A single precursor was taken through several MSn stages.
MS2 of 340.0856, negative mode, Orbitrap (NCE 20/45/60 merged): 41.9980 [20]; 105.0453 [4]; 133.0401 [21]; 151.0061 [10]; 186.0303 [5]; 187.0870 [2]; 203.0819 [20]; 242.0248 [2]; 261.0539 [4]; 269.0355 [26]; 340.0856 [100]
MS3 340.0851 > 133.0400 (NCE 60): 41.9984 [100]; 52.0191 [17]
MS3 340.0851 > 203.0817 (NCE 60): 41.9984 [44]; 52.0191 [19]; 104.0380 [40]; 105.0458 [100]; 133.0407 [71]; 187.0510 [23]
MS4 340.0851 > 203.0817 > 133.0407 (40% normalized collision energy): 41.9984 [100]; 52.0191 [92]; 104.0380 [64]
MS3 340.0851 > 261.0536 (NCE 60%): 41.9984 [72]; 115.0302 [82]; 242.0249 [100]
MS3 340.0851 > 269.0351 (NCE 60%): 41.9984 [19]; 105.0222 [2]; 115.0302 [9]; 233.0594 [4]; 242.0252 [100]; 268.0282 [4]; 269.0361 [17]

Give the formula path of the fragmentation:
C18H15ClN3O2- -(C3H8Cl)-> C15H7N3O2-
Adduct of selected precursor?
[M-H]-
Write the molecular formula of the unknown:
C18H16ClN3O2
Structure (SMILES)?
O=C(Nc1ccc(-c2nc(-c3ccc(Cl)cc3)no2)cc1)C(C)C
